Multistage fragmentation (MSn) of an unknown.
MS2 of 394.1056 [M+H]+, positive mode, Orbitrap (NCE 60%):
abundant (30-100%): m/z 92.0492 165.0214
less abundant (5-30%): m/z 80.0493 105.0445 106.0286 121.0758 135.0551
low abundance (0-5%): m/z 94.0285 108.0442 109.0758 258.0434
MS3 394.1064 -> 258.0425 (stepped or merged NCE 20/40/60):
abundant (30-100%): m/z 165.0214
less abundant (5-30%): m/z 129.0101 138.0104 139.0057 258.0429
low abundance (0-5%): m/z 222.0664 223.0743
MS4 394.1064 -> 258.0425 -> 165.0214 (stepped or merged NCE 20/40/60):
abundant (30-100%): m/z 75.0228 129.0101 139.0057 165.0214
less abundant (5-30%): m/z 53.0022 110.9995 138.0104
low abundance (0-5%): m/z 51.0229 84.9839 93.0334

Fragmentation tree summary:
C20H17ClN5O2+ -(C7H8N2O)-> C13H9ClN3O+ -(C5H3NO)-> C8H6ClN2+
1. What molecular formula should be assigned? C20H16ClN5O2
2. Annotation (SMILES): O=C(NCc1cccnc1)c1cccn1Cc1noc(-c2ccc(Cl)cc2)n1
3. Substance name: 1-{[5-(4-CHLOROPHENYL)-1,2,4-OXADIAZOL-3-YL]METHYL}-N-[(PYRIDIN-3-YL)METHYL]-1H-PYRROLE-2-CARBOXAMIDE
